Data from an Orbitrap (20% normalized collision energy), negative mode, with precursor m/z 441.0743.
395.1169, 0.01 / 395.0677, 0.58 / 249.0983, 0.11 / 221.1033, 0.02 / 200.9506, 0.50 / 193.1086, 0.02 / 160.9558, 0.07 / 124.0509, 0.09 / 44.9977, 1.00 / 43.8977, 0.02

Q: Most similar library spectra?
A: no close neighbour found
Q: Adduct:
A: [M+HCOO]-
Q: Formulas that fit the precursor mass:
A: C20H19ClF2O2S (-0.3 ppm), C14H18ClF5O5 (-0.5 ppm), C13H13FN8O4S (-0.9 ppm), C17H18Cl2N4O3 (+1.3 ppm), C16H20F3O4PS (-2.8 ppm); 113 CHNOPSFCl formulas within 5 ppm
Q: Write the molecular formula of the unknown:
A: C17H18Cl2N4O3
Q: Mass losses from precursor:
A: CH2O2 (formic acid from the adduct) to 395.0677
Q: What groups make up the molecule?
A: amide; benzene ring; pyrrolidine; pyrazole; aryl chloride
Q: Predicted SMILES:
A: CC(=O)Nc1cnn(C2CCN(C(=O)COc3ccc(Cl)cc3Cl)C2)c1
